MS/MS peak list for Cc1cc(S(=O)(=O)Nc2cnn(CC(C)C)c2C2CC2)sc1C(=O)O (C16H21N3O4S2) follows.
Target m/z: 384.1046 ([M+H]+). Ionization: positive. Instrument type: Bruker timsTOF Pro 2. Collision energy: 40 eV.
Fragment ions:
68.0495: 12; 78.0346: 5; 82.0526: 8; 95.0608: 53; 96.0563: 5; 96.0689: 7; 105.0450: 18 C6H5N2+; 108.0565: 10; 122.0717: 55 C6H8N3+; 123.0797: 100; 136.0876: 66 C7H10N3+; 328.0412: 12 C12H14N3O4S2+
